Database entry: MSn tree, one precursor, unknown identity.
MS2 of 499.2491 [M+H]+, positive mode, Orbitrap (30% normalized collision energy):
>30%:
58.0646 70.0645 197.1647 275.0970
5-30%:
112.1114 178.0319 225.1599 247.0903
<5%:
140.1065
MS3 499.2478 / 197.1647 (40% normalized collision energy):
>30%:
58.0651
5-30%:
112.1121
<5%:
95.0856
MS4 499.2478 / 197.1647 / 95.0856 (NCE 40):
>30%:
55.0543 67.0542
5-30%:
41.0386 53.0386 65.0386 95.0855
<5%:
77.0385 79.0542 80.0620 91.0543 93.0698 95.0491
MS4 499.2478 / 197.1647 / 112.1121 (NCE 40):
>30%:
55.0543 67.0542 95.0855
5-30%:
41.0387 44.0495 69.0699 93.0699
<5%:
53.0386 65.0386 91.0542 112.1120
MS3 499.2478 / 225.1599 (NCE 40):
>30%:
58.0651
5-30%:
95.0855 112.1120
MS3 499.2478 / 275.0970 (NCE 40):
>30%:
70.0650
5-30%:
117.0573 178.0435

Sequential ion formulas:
C25H35N6O3S+, minus C14H14N4O2S gives C11H21N2O+, minus C4H10N2O gives C7H11+
C25H35N6O3S+, minus C14H14N4O2S gives C11H21N2O+, minus C4H7NO gives C7H14N+
C25H35N6O3S+, minus C13H14N4OS gives C12H21N2O2+
C25H35N6O3S+, minus C12H20N2O2 gives C13H15N4OS+
{"formula": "C25H34N6O3S", "smiles": "CNC(C)C(=O)NC(C(=O)N1CCCC1C(=O)Nc1snnc1-c1ccccc1)C1CCCCC1"}
